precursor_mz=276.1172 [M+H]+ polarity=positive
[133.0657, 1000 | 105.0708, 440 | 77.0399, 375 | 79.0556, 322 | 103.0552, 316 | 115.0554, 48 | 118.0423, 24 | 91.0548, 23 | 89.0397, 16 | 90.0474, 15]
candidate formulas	C9H20F2NO4P (+0.4 ppm), C14H17N3OS (+2.5 ppm), C13H19ClFNO2 (+4.0 ppm), C6H13F4N7O (-6.7 ppm), C11H21N3OS2 (-9.7 ppm); 26 CHNOPSFCl formulas within 10 ppm
formula	C14H17N3OS
fragments	133.0657 C9H9O+; 105.0708 C8H9+; 103.0552 C8H7+; 79.0556 C6H7+; 77.0399 C6H5+
diagnostic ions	91.0548 = benzyl/tropylium, 77.0399 = phenyl
smiles	CC(C)c1nnc(NCc2ccc3c(c2)CCO3)s1
instrument	Bruker timsTOF Pro 2
collision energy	60 eV
ccs	165.5
